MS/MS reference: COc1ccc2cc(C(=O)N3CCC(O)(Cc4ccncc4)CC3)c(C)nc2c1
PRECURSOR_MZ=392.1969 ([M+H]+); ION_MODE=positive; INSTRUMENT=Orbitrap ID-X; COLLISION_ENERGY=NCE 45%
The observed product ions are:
strong (> 30 %) at m/z 200.0702 94.0647.
medium (5–30 %) at m/z 172.0754 202.0860 299.1392.
weak (≤ 5 %) at m/z 158.0961.
